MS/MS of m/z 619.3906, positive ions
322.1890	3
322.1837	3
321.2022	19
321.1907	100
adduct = [2M+Na]+
formula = C14H26N4O3
precursor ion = C28H52N8NaO6+
fragments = 321.1907 C14H26N4NaO3+
instrument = Bruker timsTOF Pro 2
collision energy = 20 eV
ccs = 258.8
